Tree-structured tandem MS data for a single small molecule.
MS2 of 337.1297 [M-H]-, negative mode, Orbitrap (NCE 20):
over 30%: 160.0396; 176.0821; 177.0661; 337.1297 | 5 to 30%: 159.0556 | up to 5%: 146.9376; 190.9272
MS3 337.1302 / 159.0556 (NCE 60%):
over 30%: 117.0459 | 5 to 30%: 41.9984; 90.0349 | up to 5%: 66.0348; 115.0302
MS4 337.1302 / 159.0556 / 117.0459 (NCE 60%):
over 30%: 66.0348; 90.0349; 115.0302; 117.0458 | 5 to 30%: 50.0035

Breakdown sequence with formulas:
C18H17N4O3-, minus C9H10N2O2 gives C9H7N2O-, minus C2H2O gives C7H5N2-
{"formula": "C18H18N4O3", "smiles": "CC(=O)Nc1ccc(C=NNC(=O)CNC(=O)c2ccccc2)cc1", "name": "N-(2-{2-[4-(acetylamino)benzylidene]hydrazino}-2-oxoethyl)benzamide"}
